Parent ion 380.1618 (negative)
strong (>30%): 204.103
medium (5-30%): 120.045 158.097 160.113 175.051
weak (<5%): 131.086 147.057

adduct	[M-H]-
candidate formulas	C13H25ClFN7O3 (-0.2 ppm), C21H23N3O4 (+0.6 ppm), C14H29ClN5O3P (-1.5 ppm), C19H28FN3S2 (-4.7 ppm), C13H24FN5O7 (+8.1 ppm); 79 CHNOPSFCl formulas within 10 ppm
formula	C21H23N3O4
fragments	204.103 C12H14NO2-, 175.051 C9H7N2O2-, 160.113 C11H14N-, 158.097 C11H12N-, 120.045 C7H6NO-
groups	carboxylic acid; amide; urea; benzene ring; piperidine
smiles	NC(=O)c1ccc(CNC(=O)N2CCC(c3ccccc3C(=O)O)CC2)cc1
instrument	Bruker timsTOF Pro 2
collision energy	40 eV
ccs	197.0
